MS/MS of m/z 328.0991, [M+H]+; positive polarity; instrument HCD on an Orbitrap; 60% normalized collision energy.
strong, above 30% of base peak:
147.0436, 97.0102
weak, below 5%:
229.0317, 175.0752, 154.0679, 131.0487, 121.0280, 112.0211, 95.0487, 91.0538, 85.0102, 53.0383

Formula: C18H17NO3S
Fragments: 147.0436 C9H7O2+, 112.0211 C5H6NS+, 97.0102 C5H5S+
Smiles: CCCN(Cc1ccsc1)C(=O)c1cc(=O)c2ccccc2o1
